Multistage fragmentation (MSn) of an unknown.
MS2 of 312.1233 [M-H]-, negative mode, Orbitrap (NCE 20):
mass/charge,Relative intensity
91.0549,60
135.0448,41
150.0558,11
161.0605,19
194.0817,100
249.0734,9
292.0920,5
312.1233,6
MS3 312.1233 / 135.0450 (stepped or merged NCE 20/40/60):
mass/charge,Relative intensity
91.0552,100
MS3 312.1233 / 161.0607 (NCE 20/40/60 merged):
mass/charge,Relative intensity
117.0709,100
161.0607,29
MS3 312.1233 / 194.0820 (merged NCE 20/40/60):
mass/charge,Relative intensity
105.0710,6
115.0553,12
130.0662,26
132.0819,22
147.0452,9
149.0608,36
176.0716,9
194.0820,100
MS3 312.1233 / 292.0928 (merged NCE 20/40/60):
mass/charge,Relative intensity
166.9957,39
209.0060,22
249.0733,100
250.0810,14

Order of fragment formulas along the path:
C18H18NO4-, minus C10H11NO2 gives C8H7O2-
C18H18NO4-, minus C8H9NO2 gives C10H9O2-
C18H18NO4-, minus C8H6O gives C10H12NO3-
1. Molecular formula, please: C18H19NO4
2. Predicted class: Phenylpropanoids and polyketides > Phenylpropanoic acids
3. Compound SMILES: O=C(O)C(Cc1ccccc1)CN(O)C(=O)Cc1ccccc1
4. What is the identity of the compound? CPA inhibitor
